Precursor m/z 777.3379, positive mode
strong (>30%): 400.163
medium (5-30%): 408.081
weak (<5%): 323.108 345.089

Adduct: [2M+Na]+
Neutral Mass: 377.1739
Formula: C22H23N3O3
Fragments: 400.163 C22H23N3NaO3+
Instrument: Bruker timsTOF Pro 2
Collision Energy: 40 eV
Ccs: 273.0
